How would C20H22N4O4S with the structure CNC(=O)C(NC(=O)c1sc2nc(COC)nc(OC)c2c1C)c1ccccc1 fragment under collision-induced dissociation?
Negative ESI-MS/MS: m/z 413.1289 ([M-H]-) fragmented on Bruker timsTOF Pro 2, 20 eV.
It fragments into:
mz,intensity
189.0666,100
223.0540,36
413.1298,67
